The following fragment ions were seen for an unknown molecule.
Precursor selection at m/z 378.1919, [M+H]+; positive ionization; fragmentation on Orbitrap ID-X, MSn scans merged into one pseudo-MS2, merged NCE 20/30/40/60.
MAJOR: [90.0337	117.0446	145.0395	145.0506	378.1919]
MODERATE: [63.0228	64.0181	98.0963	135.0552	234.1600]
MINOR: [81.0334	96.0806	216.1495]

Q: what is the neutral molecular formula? C21H23N5O2
What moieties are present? amide; benzene ring; piperidine; imidazole
Suggested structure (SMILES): O=C(c1ccc2nc[nH]c2c1)N1CCC(Cn2nc3c(cc2=O)CCC3)CC1
